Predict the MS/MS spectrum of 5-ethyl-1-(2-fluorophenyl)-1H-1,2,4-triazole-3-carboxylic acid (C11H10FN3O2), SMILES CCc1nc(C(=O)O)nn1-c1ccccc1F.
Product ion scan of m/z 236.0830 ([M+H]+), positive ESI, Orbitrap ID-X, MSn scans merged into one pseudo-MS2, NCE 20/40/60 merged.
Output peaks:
# +++ (over 30%)
236.083, 83.029, 57.013
# ++ (5 to 30%)
135.035, 75.023, 113.040, 74.015, 123.035
# + (up to 5%)
65.038, 95.029, 108.024, 69.013, 109.045
